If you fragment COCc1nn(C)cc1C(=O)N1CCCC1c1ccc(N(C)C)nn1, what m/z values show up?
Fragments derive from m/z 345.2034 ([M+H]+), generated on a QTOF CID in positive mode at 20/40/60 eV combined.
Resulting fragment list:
176.119   100 "C10H14N3+", 123.056   79 "C6H7N2O+", 345.204   75 "C17H25N6O2+", 153.066   45 "C7H9N2O2+", 313.177   29 "C16H21N6O+", 161.095   16, 133.076   13 "C8H9N2+", 132.068   9 "C8H8N2+", 174.103   9 "C10H12N3+", 131.061   8 "C8H7N2+", 219.125   7 "C11H15N4O+", 244.119   6 "C12H14N5O+"
Ion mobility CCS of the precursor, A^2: 183.2
